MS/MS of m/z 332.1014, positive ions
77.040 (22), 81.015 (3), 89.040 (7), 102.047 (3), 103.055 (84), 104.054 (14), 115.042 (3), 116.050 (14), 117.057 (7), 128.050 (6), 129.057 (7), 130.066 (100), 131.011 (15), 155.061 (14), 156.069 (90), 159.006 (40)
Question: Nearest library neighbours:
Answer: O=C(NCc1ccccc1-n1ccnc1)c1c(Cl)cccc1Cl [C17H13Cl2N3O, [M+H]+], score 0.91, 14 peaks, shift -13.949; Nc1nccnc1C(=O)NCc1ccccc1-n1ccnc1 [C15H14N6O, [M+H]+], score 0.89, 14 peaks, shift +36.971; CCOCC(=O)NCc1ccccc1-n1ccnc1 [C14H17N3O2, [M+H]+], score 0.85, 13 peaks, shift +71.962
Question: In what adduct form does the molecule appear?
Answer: [M+H]+
Question: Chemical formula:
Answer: C17H12F3N3O
Question: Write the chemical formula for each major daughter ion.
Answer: 159.006 C7H2F3O+, 131.011 C6H2F3+, 117.057 C8H7N+
Question: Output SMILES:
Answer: c1(C(=O)NCc2ccccc2-n2ccnc2)c(F)cc(F)cc1F
Question: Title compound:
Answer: 2,4,6-trifluoro-N-{[2-(1H-imidazol-1-yl)phenyl]methyl}benzamide
Question: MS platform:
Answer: Bruker timsTOF Pro 2
Question: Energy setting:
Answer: 60 eV
Question: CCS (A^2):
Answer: 171.7
